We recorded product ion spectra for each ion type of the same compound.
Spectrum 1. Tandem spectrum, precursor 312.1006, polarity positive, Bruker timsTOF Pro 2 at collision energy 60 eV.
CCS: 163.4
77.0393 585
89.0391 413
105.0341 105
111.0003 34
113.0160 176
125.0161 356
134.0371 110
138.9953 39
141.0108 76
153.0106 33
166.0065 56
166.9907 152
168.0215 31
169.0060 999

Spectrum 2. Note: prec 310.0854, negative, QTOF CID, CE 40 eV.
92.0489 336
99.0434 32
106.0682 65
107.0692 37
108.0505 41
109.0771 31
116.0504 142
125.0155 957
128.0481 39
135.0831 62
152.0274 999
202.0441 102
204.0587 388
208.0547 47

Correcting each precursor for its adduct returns 311.0933 from 312.1006 as [M+H]+, 311.0927 from 310.0854 as [M-H]-.
Formula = C15H18ClNO4
Fragments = from the [M+H]+ precursor, 169.0060 C8H6ClO2+; 125.0161 C7H6Cl+; 113.0160 C6H6Cl+; 89.0391 C7H5+; 77.0393 C6H5+
Smiles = O=C(O)c1cccc(Cl)c1CN1CCOC2COCCC21
